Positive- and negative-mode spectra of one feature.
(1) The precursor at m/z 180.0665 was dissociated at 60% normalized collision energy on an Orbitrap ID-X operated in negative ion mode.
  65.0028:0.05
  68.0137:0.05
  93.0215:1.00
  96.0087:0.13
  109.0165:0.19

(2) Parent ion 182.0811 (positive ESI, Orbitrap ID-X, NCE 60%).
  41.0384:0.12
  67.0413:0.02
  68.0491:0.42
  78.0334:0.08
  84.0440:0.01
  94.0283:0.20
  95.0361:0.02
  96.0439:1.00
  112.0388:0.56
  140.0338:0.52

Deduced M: 181.0738 from 180.0665 as [M-H]-; 181.0738 from 182.0811 as [M+H]+.
FORMULA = C9H11NO3
FRAGMENTS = from the [M-H]- precursor, 109.0165 C5H3NO2-; 93.0215 C5H3NO-
NAME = 5-Isopropoxynicotinic acid
SMILES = O(c1cncc(C(=O)O)c1)C(C)C
